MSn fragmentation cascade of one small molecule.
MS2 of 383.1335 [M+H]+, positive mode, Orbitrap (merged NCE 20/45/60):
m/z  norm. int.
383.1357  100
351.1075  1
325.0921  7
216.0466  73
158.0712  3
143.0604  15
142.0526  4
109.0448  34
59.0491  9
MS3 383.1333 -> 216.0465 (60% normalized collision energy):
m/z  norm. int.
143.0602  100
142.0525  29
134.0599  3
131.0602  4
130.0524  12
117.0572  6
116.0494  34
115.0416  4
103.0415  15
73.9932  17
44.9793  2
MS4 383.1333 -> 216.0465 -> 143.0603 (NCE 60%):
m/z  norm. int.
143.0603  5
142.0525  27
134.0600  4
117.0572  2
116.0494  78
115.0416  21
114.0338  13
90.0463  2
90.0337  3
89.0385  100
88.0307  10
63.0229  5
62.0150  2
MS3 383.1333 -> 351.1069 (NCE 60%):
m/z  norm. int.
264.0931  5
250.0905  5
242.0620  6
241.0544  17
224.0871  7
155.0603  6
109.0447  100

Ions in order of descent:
C20H20FN4OS+ -(C10H12FO)-> C10H8N4S+
C20H20FN4OS+ -(CH4O)-> C19H16FN4S+
1. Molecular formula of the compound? C20H19FN4OS
2. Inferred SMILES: COCCn1c(SCc2ccccc2F)nnc1-c1c[nH]c2ccccc12
